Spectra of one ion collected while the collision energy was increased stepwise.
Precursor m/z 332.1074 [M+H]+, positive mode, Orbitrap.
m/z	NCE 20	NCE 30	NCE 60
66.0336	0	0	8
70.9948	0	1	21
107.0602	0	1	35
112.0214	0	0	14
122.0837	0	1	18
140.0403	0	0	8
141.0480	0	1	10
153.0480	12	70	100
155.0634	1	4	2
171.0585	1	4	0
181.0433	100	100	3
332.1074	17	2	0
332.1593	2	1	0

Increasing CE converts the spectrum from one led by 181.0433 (C8H9N2OS+) to one led by 153.0480 (C7H9N2S+).
FRAGMENTS	181.0433 C8H9N2OS+; 153.0480 C7H9N2S+; 141.0480 C6H9N2S+; 107.0602 C6H7N2+
FORMULA	C16H17N3O3S
SMILES	COC(=O)c1cccc(NC(=O)CSc2cc(C)nc(C)n2)c1
